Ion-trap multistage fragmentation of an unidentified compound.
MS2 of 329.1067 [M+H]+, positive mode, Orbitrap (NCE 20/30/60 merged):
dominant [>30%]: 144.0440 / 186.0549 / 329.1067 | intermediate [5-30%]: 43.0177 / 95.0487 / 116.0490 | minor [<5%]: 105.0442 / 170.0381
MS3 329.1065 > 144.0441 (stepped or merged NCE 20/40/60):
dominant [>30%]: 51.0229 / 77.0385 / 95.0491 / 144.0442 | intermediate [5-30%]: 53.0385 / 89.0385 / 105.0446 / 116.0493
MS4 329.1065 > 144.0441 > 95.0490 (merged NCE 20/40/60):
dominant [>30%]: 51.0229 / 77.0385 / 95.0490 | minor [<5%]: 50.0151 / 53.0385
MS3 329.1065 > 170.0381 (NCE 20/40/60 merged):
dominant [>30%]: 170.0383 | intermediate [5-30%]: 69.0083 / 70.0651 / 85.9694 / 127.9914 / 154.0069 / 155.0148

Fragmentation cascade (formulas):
C16H17N4O2S+ -(C7H11N3OS)-> C9H6NO+
C16H17N4O2S+ -(C10H9NO)-> C6H8N3OS+
Formula: C16H16N4O2S. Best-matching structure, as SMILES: Cc1onc(-c2ccccc2)c1C(=O)Nc1nnc(C(C)C)s1.
